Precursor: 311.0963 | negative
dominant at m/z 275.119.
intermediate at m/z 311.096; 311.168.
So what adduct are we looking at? [M+Cl]-
What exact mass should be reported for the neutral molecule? 276.1274
Formula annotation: C15H17FN2O2
What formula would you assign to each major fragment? 275.119 C15H16FN2O2-
Elucidated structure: Cc1cc(F)cc2[nH]c(C(=O)NC3(CCO)CC3)cc12
Instrument: Orbitrap ID-X
Collision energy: NCE 15
